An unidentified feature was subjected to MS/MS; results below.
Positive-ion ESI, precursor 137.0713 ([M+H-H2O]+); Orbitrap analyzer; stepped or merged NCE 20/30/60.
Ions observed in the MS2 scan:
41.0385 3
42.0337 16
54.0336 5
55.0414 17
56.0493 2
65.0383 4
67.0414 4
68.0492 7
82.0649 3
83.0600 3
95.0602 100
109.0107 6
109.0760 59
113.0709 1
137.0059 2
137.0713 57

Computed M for [M+H-H2O]+: 137.0713 + 17.0033 = 154.0746
Lone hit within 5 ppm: C7H10N2O2; error +2.3 ppm; RDBE 4.
Observed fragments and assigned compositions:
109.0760 C6H9N2+, loss of carbon monoxide (CO)
95.0602 C5H7N2+, loss of C2H2O
41.0385 C3H5+, loss of C4H4N2O
Fragment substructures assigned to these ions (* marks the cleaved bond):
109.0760 *CCc1ccn(C)n1
95.0602 *Cc1ccn(C)n1
Which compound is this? 3-(1-methyl-1H-pyrazol-3-yl)propanoic acid, C7H10N2O2, SMILES Cn1ccc(CCC(=O)O)n1.
